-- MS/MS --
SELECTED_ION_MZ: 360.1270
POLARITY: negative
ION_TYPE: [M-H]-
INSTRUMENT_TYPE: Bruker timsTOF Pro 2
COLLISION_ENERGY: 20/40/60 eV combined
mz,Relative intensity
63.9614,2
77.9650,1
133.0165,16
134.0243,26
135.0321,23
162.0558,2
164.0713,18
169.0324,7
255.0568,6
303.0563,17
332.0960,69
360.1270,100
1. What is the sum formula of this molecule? C19H23NO4S
2. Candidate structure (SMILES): CCOc1ccc2c(c1)C(NS(=O)(=O)Cc1cccc(C)c1)CCO2
